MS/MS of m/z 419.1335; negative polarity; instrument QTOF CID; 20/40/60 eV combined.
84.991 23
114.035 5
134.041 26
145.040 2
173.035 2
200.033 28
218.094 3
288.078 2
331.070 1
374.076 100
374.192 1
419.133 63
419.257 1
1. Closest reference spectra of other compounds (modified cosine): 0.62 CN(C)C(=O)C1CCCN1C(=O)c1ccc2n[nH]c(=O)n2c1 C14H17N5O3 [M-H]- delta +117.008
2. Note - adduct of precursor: [M-H]-
3. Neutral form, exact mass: 420.1409
4. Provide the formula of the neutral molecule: C20H19F3N4O3
5. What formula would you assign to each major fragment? 374.076 C18H11F3N3O3-; 200.033 C9H5F3NO-; 84.991 CF3O-
6. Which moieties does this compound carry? amide; urea; benzene ring; indole; trifluoromethyl
7. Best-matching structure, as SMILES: CN(C)C(=O)Nc1cccc(CNC(=O)c2cc3c(OC(F)(F)F)cccc3[nH]2)c1
